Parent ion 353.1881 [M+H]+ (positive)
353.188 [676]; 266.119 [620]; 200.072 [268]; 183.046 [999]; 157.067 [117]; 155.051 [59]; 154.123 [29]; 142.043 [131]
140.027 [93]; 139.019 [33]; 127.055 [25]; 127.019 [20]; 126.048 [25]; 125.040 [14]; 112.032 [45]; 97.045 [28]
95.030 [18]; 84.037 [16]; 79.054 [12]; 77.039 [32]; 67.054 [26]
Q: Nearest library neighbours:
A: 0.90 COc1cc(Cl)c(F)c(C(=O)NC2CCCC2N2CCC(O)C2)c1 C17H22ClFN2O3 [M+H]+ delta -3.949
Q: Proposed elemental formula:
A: C18H25FN2O4
Q: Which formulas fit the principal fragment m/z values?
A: 266.119 C14H17FNO3+, 200.072 C9H11FNO3+, 183.046 C9H8FO3+, 157.067 C8H10FO2+, 155.051 C8H8FO2+, 142.043 C7H7FO2+, 140.027 C7H5FO2+, 112.032 C6H5FO+
Q: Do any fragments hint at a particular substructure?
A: 77.039 = phenyl
Q: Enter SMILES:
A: COc1cc(F)c(C(=O)NC2CCCC2N2CCC(O)C2)cc1OC
Q: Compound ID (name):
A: 2-fluoro-N-[(1R,2S)-2-(3-hydroxypyrrolidin-1-yl)cyclopentyl]-4,5-dimethoxybenzamide
Q: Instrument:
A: Bruker timsTOF Pro 2
Q: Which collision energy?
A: 20/40/60 eV combined
Q: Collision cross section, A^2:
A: 185.9
